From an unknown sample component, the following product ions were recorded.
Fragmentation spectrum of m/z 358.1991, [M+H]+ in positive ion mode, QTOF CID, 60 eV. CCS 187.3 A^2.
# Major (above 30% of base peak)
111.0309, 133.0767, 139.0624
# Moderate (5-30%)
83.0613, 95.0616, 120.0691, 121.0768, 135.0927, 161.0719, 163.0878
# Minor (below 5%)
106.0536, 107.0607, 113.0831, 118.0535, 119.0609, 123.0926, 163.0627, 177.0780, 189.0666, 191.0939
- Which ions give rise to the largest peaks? 163.0878 C9H11N2O+, 161.0719 C9H9N2O+, 139.0624 C5H7N4O+, 135.0927 C8H11N2+, 133.0767 C8H9N2+, 121.0768 C7H9N2+, 111.0309 C3H3N4O+, 95.0616 C5H7N2+
- Peak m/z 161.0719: C9H9N2O+
- Mass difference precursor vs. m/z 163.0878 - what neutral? C8H13N5O
- What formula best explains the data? C17H23N7O2
- Anyone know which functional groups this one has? amide, lactam, imidazole
- Assigned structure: CCn1cnnc1NC(=O)C1CCC(=O)N(C2CC2)C1c1nccn1C
